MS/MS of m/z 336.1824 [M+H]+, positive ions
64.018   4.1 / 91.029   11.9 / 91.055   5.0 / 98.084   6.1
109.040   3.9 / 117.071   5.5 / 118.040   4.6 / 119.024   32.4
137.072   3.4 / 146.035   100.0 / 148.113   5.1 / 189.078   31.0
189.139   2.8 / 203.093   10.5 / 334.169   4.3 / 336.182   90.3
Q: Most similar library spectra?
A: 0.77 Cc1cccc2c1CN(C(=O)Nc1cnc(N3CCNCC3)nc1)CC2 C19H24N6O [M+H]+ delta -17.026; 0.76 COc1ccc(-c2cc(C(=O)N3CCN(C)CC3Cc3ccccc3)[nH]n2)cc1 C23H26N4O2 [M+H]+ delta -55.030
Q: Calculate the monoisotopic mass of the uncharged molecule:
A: 335.1746
Q: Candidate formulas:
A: C13H26ClF4N3 (0.0 ppm), C19H21N5O (+1.5 ppm), C15H26FNO6 (+2.1 ppm), C11H25F4N5S (-4.6 ppm), C18H25NO5 (+5.5 ppm); 28 CHNOPSFCl formulas within 10 ppm
Q: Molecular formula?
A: C19H21N5O
Q: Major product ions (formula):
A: 203.093 C10H11N4O+; 189.078 C9H9N4O+; 148.113 C10H14N+; 146.035 C7H4N3O+; 118.040 C6H4N3+; 117.071 C9H9+; 98.084 C5H10N2+; 91.055 C7H7+
Q: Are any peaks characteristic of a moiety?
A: 91.055 = benzyl/tropylium
Q: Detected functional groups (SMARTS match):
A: amide, tertiary amine, benzene ring, pyridine, piperazine
Q: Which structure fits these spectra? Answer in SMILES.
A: N1(C(=O)c2ccc3nncn3c2)CCN(C)CC1Cc1ccccc1
Q: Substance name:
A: 2-benzyl-4-methyl-1-{[1,2,4]triazolo[4,3-a]pyridine-6-carbonyl}piperazine
Q: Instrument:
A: Bruker timsTOF Pro 2
Q: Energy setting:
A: stepped 20/40/60 eV
Q: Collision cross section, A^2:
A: 185.8
